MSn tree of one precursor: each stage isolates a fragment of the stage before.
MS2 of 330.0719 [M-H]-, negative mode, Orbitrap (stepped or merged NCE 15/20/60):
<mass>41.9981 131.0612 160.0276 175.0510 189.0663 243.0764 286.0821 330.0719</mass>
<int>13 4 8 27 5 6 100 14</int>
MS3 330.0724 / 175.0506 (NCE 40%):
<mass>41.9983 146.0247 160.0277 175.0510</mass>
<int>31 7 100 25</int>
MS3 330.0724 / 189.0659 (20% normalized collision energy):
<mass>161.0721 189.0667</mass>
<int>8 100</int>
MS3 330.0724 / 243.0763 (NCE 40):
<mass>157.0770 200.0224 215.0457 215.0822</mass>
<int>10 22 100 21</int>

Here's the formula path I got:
C15H12N3O6-, minus C6H5NO4 gives C9H7N2O2-
C15H12N3O6-, minus C5H3NO4 gives C10H9N2O2-
C15H12N3O6-, minus C2HNO3 gives C13H11N2O3-
formula	C15H13N3O6
smiles	O=C(O)CNc1cccc2c1C(=O)N(C1CCC(=O)NC1=O)C2=O
name	Thalidomide-NH-CH2-COOH
